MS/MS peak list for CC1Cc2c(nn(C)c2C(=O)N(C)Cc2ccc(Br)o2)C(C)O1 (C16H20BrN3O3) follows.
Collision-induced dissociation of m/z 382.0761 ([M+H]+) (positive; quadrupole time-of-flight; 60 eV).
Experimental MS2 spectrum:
mass = 80.0494, intensity = 13
mass = 93.0575, intensity = 6
mass = 94.0655, intensity = 13
mass = 95.0606, intensity = 8
mass = 119.0610, intensity = 5
mass = 121.0767, intensity = 35
mass = 123.0561, intensity = 5
mass = 123.0922, intensity = 13
mass = 130.9498, intensity = 100
mass = 146.0718, intensity = 5
mass = 147.0800, intensity = 6
mass = 149.0717, intensity = 20
mass = 158.9448, intensity = 39
mass = 162.1029, intensity = 13
Collision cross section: 179.5
